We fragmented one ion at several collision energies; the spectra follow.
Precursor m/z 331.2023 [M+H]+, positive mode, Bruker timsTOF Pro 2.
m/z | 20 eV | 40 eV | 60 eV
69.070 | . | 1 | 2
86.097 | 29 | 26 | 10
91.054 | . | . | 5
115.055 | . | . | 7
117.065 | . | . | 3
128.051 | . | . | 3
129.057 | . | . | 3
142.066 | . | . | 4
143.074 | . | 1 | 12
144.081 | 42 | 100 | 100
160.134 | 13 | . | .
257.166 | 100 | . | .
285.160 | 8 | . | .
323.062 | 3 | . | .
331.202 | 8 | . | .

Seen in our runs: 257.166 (C16H21N2O+) tops the low-energy scan, 144.081 (C10H10N+) tops the high-energy scan.
Q: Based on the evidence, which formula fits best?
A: C19H26N2O3
Q: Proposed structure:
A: CCOC(=O)C(NC(=O)Cc1c[nH]c2cccc(C)c12)C(C)(C)C
